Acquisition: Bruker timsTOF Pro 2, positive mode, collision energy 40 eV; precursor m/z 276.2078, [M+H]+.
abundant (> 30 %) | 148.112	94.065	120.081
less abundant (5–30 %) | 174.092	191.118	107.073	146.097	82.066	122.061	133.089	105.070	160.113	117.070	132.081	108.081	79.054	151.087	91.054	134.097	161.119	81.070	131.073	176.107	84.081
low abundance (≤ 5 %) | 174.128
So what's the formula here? C16H25N3O
Key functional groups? amide; tertiary amine; piperidine
Predicted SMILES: CNC(=O)c1ccc(C2CCCCN2CC2CC2)n1C
